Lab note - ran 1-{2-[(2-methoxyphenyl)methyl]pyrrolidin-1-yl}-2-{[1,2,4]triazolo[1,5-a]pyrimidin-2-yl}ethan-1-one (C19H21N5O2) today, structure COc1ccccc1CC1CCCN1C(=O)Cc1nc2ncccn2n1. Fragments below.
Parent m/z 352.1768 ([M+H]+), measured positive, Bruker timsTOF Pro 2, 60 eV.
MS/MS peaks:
mz,intensity
161.046,32
160.088,5
147.081,6
146.072,4
145.065,7
133.051,72
131.050,4
128.063,4
121.065,29
117.070,4
115.054,4
106.040,39
93.070,7
91.054,100
79.029,37
77.038,4
